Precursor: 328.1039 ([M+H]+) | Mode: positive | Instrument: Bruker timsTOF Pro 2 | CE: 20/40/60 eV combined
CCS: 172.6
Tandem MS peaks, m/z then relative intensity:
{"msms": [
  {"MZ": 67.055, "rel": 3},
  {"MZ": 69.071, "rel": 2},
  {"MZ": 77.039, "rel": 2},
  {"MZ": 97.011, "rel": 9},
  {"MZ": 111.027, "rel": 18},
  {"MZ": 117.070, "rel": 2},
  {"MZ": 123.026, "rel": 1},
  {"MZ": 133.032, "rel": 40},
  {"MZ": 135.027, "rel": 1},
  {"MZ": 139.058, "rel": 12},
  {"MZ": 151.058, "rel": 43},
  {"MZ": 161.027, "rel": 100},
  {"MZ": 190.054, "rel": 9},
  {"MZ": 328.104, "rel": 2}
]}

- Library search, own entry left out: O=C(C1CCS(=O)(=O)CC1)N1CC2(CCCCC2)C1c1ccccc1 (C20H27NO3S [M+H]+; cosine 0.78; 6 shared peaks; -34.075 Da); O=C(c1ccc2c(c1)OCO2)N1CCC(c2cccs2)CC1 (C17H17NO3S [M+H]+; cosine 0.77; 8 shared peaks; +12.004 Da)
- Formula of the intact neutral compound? C15H21NO3S2
- Resolved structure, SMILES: CC1(C)CN(C(=O)CC2CCS(=O)(=O)C2)C1c1cccs1
